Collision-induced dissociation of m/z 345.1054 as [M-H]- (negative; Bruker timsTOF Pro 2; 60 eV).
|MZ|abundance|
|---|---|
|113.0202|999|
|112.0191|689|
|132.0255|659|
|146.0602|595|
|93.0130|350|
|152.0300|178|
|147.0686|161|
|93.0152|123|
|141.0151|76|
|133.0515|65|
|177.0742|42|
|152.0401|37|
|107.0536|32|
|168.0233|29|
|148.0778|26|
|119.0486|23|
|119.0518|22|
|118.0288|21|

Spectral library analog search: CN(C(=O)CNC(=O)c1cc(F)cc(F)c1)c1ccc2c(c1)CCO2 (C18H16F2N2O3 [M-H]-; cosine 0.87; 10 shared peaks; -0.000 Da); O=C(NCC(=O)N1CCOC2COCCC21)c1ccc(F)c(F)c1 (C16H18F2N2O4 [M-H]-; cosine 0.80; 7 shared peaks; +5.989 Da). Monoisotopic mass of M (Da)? 346.1129. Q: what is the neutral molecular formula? C18H16F2N2O3. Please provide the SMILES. CN(C(=O)CNC(=O)c1ccc(F)c(F)c1)c1ccc2c(c1)CCO2. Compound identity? 2-[(3,4-difluorophenyl)formamido]-N-(2,3-dihydro-1-benzofuran-5-yl)-N-methylacetamide.
